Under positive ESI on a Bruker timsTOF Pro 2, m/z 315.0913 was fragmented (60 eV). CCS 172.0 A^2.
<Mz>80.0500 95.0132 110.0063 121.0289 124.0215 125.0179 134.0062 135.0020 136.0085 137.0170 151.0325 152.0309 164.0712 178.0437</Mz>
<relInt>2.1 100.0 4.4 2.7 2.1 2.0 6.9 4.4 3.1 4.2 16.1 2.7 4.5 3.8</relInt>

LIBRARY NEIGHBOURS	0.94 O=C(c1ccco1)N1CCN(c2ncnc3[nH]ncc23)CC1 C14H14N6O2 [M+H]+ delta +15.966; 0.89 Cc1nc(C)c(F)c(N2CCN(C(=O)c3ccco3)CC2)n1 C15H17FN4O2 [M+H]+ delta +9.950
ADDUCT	[M+H]+
CANDIDATE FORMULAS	C13H8F2N8 (+0.1 ppm), C15H14N4O2S (+0.9 ppm), C11H14N4O7 (-7.1 ppm); 63 CHNOPSFCl formulas within 10 ppm
FORMULA	C15H14N4O2S
FRAGMENTS	178.0437 C8H8N3S+; 164.0712 C9H10NO2+; 137.0170 C6H5N2S+; 136.0085 C6H4N2S+; 135.0020 C6H3N2S+; 95.0132 C5H3O2+
GROUPS	amide, piperazine, furan, thiophene, pyrimidine
SMILES	c1occc1C(=O)N1CCN(c2ncnc3ccsc23)CC1
